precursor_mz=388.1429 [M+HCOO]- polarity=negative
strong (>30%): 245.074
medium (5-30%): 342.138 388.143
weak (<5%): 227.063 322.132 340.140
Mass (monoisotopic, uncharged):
343.1445
From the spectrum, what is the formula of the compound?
C17H18FN5O2
Fragment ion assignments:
342.138 C17H17FN5O2-, 245.074 C13H10FN2O2-
Notes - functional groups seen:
amide; alcohol; nitrile; benzene ring; piperidine; aryl fluoride
SMILES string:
Cn1cnnc1CC1(O)CCCN(C(=O)c2ccc(F)c(C#N)c2)C1
Instrument:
Bruker timsTOF Pro 2
Which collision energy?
20 eV
CCS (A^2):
185.6
